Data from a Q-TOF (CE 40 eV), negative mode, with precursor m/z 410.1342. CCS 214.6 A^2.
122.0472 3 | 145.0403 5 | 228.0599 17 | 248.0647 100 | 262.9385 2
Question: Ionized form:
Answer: [M+HCOO]-
Question: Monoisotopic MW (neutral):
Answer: 365.1351
Question: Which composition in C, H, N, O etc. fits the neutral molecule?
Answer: C18H18F3N3O2
Question: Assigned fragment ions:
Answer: 248.0647 C9H9F3N3O2-; 145.0403 C8H5N2O-
Question: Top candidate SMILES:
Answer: O=C(NCc1ccnc(OCC(F)(F)F)c1)NC1Cc2ccccc2C1
Question: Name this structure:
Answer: 3-(2,3-dihydro-1H-inden-2-yl)-1-{[2-(2,2,2-trifluoroethoxy)pyridin-4-yl]methyl}urea
